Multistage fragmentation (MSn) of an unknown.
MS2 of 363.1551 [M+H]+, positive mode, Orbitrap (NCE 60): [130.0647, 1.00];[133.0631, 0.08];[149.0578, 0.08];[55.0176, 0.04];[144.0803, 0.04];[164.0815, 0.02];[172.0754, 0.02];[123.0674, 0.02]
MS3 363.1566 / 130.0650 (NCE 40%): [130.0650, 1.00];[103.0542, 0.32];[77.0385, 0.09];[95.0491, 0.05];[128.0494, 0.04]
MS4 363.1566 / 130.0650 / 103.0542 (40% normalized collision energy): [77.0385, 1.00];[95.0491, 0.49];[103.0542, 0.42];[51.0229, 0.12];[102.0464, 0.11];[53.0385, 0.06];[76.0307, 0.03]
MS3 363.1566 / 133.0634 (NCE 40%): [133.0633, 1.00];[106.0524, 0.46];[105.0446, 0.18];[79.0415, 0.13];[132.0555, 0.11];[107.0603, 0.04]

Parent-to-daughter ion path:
C19H19N6O2+, minus C10H11N5O2 gives C9H8N+, minus CHN gives C8H7+
formula: C19H18N6O2
name: 3-(1H-indol-3-yl)-N-[4-methoxy-3-(1H-tetrazol-1-yl)phenyl]propanamide
smiles: COc1ccc(NC(=O)CCc2c[nH]c3ccccc23)cc1-n1cnnn1
